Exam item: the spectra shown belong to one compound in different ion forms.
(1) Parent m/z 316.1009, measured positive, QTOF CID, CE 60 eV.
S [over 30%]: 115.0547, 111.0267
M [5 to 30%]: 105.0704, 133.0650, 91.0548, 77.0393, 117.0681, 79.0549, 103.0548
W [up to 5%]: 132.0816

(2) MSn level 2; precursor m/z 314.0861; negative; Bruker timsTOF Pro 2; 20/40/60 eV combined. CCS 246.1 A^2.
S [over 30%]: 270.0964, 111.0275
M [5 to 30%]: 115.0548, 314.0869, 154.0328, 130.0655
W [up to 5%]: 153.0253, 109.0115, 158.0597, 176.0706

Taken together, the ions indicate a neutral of 315.0936 from 316.1009 as [M+H]+; 315.0934 from 314.0861 as [M-H]-.
Q: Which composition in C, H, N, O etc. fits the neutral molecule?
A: C17H17NO3S
Q: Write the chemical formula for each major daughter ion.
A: from the [M-H]- precursor, 270.0964 C16H16NOS-, 154.0328 C7H8NOS-, 130.0655 C9H8N-, 115.0548 C9H7-, 111.0275 C6H7S-
Q: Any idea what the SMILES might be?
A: Cc1ccc(CC(=O)NC2CC(C(=O)O)c3ccccc32)s1
